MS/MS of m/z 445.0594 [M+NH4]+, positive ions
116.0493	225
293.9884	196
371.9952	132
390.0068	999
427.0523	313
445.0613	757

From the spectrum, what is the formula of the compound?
C16H13BrF3N5O
Enter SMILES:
N#CCNC(=O)c1nn2c(c1Br)NC(c1ccccc1)CC2C(F)(F)F
Instrument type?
Orbitrap ID-X, MSn scans merged into one pseudo-MS2
Collision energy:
merged NCE 20/30/40/60
